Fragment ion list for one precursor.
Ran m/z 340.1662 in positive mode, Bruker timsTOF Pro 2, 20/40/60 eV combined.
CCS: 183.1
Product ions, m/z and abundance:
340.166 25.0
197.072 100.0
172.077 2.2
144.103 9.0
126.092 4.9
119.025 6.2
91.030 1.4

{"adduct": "[M+H]+", "neutral_mass": "339.1583", "precursor_ion": "C19H22N3O3+", "fragments": "197.072 C12H9N2O+; 144.103 C7H14NO2+; 119.025 C6H3N2O+", "formula": "C19H21N3O3", "rdbe": "11", "groups": "carboxylic acid; urea; benzene ring; pyridine; piperidine", "smiles": "C1CC(CC(=O)O)CN(C(=O)Nc2ccnc(-c3ccccc3)c2)C1", "name": "2-{1-[(2-phenylpyridin-4-yl)carbamoyl]piperidin-3-yl}acetic acid"}
